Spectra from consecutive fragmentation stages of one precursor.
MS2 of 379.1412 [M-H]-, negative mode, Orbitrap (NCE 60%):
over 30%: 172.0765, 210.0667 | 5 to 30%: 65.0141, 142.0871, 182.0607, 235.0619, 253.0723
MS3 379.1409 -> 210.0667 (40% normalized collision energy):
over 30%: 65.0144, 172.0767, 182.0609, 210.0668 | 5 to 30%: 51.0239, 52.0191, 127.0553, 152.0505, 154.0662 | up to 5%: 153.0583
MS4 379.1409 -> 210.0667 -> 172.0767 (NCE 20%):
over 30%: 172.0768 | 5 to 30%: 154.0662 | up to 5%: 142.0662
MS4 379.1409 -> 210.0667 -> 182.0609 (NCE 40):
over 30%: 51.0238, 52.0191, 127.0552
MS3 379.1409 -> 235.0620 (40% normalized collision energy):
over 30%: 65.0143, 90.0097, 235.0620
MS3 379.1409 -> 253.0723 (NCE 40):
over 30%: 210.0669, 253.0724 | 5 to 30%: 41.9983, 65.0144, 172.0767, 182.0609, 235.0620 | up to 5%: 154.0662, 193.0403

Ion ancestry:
C20H19N4O4- -(C8H11NO3)-> C12H8N3O- -(N2)-> C12H8NO-
C20H19N4O4- -(C7H12O3)-> C13H7N4O-
C20H19N4O4- -(C7H10O2)-> C13H9N4O2-
FORMULA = C20H20N4O4
SMILES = c1ccccc1-c1cc(=O)n2[nH]cc(C(=O)NC3CCCCC3C(=O)O)c2n1
